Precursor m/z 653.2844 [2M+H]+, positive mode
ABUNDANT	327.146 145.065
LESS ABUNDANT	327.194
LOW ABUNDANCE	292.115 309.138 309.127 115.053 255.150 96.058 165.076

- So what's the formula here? C17H18N4O3
- What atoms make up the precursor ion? C34H37N8O6+
- Major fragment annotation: 327.146 C17H19N4O3+; 145.065 C10H9O+
- Proposed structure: C1CCc2c1cccc2C(=O)N1Cc2nnc(C)n2CC1C(=O)O
- Instrument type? Bruker timsTOF Pro 2
- Collision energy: 40 eV
- CCS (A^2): 254.4
